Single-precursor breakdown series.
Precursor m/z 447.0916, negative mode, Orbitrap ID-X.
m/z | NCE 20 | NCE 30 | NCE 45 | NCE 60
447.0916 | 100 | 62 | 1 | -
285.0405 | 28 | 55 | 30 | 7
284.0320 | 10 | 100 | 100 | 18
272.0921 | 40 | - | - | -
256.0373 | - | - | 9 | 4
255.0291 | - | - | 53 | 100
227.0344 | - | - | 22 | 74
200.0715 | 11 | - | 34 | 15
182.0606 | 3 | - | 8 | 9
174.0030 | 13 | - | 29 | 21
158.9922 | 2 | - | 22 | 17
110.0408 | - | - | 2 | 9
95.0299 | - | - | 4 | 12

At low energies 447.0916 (C21H19O11-) dominates the spectrum; 255.0291 (C14H7O5-) does so at high energies.
adduct: [M-H]-
formula: C21H20O11
class: Flavonoids / Flavonoid glycosides
smiles: O=c1c(OC2OC(CO)C(O)C(O)C2O)c(-c2ccc(O)cc2)oc2cc(O)cc(O)c12
name: Astragalin
reported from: Camellia sinensis, Phaseolus vulgaris, Ginkgo biloba and 534 more
